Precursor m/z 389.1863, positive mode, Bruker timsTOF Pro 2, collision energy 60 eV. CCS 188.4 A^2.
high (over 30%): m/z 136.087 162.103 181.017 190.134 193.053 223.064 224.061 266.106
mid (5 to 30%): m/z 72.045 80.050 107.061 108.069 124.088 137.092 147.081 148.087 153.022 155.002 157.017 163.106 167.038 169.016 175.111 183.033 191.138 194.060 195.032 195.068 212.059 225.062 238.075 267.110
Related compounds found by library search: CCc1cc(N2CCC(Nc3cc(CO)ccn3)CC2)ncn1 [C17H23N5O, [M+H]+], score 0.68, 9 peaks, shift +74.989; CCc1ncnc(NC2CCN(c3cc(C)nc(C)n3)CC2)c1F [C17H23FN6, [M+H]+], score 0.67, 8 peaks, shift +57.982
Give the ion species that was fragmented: [M+H]+
Formula: C19H25ClN6O
Annotate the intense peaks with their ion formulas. 266.106 C13H17ClN3O+; 223.064 C11H12ClN2O+; 190.134 C11H16N3+; 162.103 C9H12N3+; 136.087 C7H10N3+
Report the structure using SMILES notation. CCc1cc(N2CCCC(Nc3ncc(C(=O)N(C)C)cc3Cl)C2)ncn1
